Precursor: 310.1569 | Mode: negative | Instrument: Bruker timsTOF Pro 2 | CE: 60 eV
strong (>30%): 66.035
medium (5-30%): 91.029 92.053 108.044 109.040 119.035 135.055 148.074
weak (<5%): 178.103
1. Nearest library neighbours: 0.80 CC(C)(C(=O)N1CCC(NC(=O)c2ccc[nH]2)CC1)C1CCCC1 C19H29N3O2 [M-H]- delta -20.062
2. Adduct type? [M-H]-
3. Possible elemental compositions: C18H21N3O2 (+2.6 ppm), C13H22ClN7 (+5.3 ppm), C11H26FN5S2 (+9.0 ppm), C15H22F5N (-9.8 ppm); 25 CHNOPSFCl formulas within 10 ppm
4. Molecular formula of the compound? C18H21N3O2
5. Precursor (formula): C18H20N3O2-
6. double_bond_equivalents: 10
7. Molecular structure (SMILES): O=C(c1ccc[nH]1)N1CCN(C(=O)CCc2ccccc2)CC1
